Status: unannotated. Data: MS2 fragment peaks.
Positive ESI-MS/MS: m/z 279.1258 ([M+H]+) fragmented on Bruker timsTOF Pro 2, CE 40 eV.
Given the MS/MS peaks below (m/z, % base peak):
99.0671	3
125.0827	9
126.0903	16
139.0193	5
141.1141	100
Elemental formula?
C13H15FN4O2
Annotation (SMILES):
Oc1cccc(F)c1C(=O)Nc1nc(C(C)C)nn1C
